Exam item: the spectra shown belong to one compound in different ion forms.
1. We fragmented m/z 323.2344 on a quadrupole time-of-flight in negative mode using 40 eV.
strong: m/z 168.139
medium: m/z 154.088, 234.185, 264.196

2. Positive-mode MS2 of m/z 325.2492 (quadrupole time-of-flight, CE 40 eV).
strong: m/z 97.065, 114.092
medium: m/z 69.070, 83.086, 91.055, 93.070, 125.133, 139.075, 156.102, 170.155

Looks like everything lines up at 324.2417 from 323.2344 as [M-H]-, 324.2419 from 325.2492 as [M+H]+ neutral.
Elemental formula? C18H32N2O3
Assigned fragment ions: from the [M+H]+ precursor, 156.102 C8H14NO2+, 139.075 C8H11O2+, 114.092 C6H12NO+, 97.065 C6H9O+, 93.070 C7H9+
Elucidated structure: C1(C(CC(N)=O)NC(=O)CC2CCCC(C)(C)C2)CCOCC1
